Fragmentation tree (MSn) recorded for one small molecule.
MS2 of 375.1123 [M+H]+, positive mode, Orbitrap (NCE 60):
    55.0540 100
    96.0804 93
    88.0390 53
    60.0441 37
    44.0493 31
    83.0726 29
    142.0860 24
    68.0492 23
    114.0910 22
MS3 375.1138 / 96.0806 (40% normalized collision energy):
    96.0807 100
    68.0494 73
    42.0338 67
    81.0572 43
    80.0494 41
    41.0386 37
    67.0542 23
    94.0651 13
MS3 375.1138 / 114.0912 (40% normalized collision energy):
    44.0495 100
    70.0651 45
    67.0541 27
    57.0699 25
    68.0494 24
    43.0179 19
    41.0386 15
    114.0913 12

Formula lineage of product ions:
C16H24ClN2O4S+, minus C10H14ClNO4S gives C6H10N+
C16H24ClN2O4S+, minus C10H12ClNO3S gives C6H12NO+
FORMULA: C16H23ClN2O4S
SMILES: N1(CC(=O)O)CCC(NS(=O)(=O)c2cc(C(C)C)ccc2Cl)CC1
